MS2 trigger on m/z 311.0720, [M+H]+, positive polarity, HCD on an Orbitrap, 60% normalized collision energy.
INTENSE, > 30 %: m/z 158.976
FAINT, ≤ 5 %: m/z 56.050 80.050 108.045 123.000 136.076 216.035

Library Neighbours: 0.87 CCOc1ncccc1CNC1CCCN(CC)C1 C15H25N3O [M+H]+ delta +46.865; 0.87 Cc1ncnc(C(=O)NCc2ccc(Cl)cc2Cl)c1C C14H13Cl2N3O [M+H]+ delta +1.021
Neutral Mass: 310.0640
Formula: C15H16Cl2N2O
Rdbe: 8
Smiles: c1ccnc(OCCCNCc2cccc(Cl)c2Cl)c1
